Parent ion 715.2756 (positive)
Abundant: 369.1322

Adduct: [2M+Na]+
Formula: C20H18N4O2
Fragments: 369.1322 C20H18N4NaO2+
Instrument: Bruker timsTOF Pro 2
Collision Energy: 60 eV
Ccs: 254.5
